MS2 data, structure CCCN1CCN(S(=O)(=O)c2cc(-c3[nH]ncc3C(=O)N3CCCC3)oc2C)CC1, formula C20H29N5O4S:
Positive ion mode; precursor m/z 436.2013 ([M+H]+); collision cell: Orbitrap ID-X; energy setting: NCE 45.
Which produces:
99.0914/100, 72.0805/42, 127.1228/35, 125.1072/16, 365.1287/15, 86.0962/12, 126.1150/11, 98.0836/6, 436.2027/5, 84.0807/5, 70.0649/5, 191.0844/4, 175.0495/4, 128.1307/3, 98.0961/3, 97.0760/3
